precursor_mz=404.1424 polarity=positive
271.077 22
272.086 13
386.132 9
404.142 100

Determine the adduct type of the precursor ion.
[M+H]+
Neutral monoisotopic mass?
403.1354
What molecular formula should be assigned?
C23H21N3O2S
Precursor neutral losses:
H2O (water) to 386.132
Groups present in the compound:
amide; methoxy; benzene ring; pyridine; thiazole
Molecular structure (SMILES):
COc1ccc2nc(N(Cc3ccncc3)C(=O)CCc3ccccc3)sc2c1
Which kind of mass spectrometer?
Orbitrap ID-X
CE:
NCE 20
